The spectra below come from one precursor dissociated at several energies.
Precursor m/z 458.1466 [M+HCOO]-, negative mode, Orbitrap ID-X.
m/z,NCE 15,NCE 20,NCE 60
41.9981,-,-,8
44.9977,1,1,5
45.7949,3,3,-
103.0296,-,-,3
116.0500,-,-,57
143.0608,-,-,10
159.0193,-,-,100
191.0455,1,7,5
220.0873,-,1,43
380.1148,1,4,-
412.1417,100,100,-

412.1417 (C23H18N5O3-) is most intense at low collision energy but is overtaken by 159.0193 (C8H3N2O2-) at high collision energy.
1. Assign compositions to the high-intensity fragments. 412.1417 C23H18N5O3-; 220.0873 C14H10N3-; 159.0193 C8H3N2O2-; 143.0608 C9H7N2-
2. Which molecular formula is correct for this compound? C23H19N5O3
3. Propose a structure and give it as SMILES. COC(=O)Nc1ccc(NC(=O)c2cn(-c3ccccc3)nc2-c2cccnc2)cc1
